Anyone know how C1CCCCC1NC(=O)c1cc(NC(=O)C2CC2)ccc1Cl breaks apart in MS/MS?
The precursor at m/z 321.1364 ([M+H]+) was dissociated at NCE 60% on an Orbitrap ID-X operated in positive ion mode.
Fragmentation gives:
55.0542	0.24 = C4H7+;
69.0333	0.28 = C4H5O+;
83.0853	0.06 = C6H11+;
154.0051	0.13 = C7H5ClNO+;
154.9891	0.05;
179.9845	0.06 = C8H3ClNO2+;
194.0365	0.20 = C10H9ClNO+;
222.0314	1.00 = C11H9ClNO2+
